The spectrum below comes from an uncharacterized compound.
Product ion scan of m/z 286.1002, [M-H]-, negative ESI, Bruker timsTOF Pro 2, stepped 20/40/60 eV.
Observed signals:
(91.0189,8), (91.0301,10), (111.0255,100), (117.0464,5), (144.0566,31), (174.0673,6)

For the [M-H]- case the neutral comes to 286.1002 + 1.0073 = 287.1075 Da.
Of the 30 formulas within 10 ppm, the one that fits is C15H14FN3O2 (+1.6 ppm, RDBE 10).
Explaining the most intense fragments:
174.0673 C9H8N3O-, loss of C6H5FO
144.0566 C8H6N3-, loss of C7H7FO2
111.0255 C6H4FO-, loss of C9H9N3O
91.0301 C5H3N2-, loss of C10H10FNO2
91.0189 C6H3O-, loss of C9H10FN3O
Here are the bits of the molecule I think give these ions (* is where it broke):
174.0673 *CC(O)CNc1ccc(C#N)cn1
144.0566 *C(*)CNc1ccc(C#N)cn1
111.0255 *Oc1ccc(F)cc1
91.0301 *Nc1ccc(*)cn1
Structure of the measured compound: 6-{[3-(4-fluorophenoxy)-2-hydroxypropyl]amino}pyridine-3-carbonitrile, C15H14FN3O2, N#Cc1ccc(NCC(O)COc2ccc(F)cc2)nc1.
